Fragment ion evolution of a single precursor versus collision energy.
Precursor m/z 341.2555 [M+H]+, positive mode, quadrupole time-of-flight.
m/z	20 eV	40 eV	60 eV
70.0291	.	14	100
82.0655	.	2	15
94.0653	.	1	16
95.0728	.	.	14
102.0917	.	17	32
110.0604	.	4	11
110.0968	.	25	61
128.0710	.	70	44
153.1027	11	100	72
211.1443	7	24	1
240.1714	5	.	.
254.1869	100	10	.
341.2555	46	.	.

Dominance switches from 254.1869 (C13H24N3O2+) to 70.0291 (C3H4NO+) across the collision energy range.
{"fragments": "254.1869 C13H24N3O2+; 211.1443 C11H19N2O2+; 153.1027 C8H13N2O+; 128.0710 C6H10NO2+; 110.0968 C7H12N+; 110.0604 C6H8NO+; 102.0917 C5H12NO+; 95.0728 C6H9N+", "formula": "C17H32N4O3", "smiles": "CC1CN(C(=O)NCC2(N3CCOCC3)CCN(C)CC2)CCO1", "name": "2-methyl-N-{[1-methyl-4-(morpholin-4-yl)piperidin-4-yl]methyl}morpholine-4-carboxamide"}
